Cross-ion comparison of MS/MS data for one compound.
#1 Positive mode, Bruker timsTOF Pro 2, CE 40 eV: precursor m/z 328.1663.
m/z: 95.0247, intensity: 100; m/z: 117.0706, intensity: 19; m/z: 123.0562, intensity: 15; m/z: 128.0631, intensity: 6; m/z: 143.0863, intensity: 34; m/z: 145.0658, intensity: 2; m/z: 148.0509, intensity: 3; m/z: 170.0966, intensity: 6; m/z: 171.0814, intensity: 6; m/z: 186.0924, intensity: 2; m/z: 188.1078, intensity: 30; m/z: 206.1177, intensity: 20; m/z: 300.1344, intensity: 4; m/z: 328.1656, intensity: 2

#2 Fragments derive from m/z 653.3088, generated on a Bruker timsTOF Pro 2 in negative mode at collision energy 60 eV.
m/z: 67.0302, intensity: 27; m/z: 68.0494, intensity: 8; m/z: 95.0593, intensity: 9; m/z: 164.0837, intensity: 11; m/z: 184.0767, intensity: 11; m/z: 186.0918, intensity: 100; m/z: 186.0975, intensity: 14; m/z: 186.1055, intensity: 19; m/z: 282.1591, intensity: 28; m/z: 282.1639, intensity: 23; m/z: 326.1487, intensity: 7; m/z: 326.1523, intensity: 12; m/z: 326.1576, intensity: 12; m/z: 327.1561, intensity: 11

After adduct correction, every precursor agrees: 327.1590 from 328.1663 as [M+H]+; 327.1580 from 653.3088 as [2M-H]-.
FORMULA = C18H21N3O3
FRAGMENTS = from the [2M-H]- precursor, 326.1523 C18H20N3O3-, 282.1639 C17H20N3O-, 186.1055 C11H12N3-, 186.0918 C12H12NO-, 67.0302 C3H3N2-
SMILES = CCn1nccc1C(=O)N1CCC(c2ccccc2C(=O)O)CC1
